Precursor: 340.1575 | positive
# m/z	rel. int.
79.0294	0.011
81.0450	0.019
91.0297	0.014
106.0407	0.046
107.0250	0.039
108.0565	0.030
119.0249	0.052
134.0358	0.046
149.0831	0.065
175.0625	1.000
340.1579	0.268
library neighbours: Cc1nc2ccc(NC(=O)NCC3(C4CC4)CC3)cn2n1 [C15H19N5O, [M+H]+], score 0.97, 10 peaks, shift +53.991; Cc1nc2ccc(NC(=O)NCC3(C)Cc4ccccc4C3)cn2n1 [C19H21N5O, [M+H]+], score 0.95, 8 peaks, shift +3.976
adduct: [M+H]+
formula: C18H18FN5O
smiles: Cc1nc2ccc(NC(=O)NC3CC(c4cccc(F)c4)C3)cn2n1
instrument: Bruker timsTOF Pro 2
collision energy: stepped 20/40/60 eV
ccs: 193.2
